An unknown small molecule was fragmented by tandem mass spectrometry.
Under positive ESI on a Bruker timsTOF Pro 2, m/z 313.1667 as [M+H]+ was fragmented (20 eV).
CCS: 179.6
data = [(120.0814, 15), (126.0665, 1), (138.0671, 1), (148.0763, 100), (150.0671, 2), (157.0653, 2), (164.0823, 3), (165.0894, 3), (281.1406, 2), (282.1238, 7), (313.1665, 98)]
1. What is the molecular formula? C17H20N4O2
2. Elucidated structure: CNC(=O)c1ccc(CN(c2nccc(OC)n2)C2CC2)cc1
